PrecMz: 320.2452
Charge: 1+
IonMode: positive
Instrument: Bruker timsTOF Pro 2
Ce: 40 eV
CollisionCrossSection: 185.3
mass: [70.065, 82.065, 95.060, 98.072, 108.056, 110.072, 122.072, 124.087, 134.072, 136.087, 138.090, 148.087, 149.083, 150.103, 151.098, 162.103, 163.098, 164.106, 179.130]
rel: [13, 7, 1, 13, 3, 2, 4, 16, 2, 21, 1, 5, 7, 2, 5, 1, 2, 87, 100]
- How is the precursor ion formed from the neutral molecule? [M+H]+
- Possible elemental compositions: C14H30FN5O2 (-1.3 ppm), C17H29N5O (+2.2 ppm), C16H34ClN3O (-3.5 ppm), C16H33NO5 (+6.4 ppm); 7 CHNOPSFCl formulas within 10 ppm
- Elemental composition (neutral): C17H29N5O
- Give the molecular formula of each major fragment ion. 179.130 C9H15N4+, 164.106 C10H14NO+, 136.087 C7H10N3+, 124.087 C6H10N3+, 98.072 C4H8N3+
- Proposed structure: O=C(CN1CCN(c2cc(C)[nH]n2)CC1)N1CCCCC1CC
